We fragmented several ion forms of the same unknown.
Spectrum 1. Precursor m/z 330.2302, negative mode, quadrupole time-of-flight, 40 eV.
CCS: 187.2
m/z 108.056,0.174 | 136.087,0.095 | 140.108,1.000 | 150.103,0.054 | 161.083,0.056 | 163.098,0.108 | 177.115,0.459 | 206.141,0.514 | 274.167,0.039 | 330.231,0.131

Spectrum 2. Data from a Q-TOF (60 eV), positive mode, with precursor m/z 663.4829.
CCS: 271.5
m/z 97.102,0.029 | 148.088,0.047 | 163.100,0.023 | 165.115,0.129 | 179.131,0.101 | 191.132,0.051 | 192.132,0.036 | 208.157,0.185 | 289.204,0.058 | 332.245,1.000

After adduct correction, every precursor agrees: 331.2375 from 330.2302 as [M-H]-; 331.2378 from 663.4829 as [2M+H]+.
Q: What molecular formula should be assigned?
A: C18H29N5O
Q: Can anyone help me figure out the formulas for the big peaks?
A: from the [M-H]- precursor, 206.141 C10H16N5-; 177.115 C9H13N4-; 163.098 C8H11N4-; 140.108 C8H14NO-; 108.056 C5H6N3-
Q: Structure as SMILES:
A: Cc1nnc(C2CN(C)CC23CN(C(=O)CC2CC(C)(C)C2)C3)[nH]1
